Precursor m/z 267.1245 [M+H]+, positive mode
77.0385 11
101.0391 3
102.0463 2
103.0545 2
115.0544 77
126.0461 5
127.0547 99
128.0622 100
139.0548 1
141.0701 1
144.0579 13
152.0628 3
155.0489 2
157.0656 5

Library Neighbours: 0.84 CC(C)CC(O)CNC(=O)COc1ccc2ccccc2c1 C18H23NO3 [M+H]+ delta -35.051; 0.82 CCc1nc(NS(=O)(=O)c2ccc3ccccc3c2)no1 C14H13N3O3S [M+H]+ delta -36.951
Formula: C15H14N4O
Diagnostic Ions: 77.0385 = phenyl
Name: 1-cyclopropyl-5-[(naphthalen-1-yloxy)methyl]-1H-1,2,3,4-tetrazole
Smiles: c1ccc2c(OCc3nnnn3C3CC3)cccc2c1
Instrument: Bruker timsTOF Pro 2
Collision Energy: 60 eV
Ccs: 159.9
